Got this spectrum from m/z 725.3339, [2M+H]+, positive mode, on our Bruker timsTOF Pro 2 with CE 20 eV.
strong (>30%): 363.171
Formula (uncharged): C22H22N2O3.
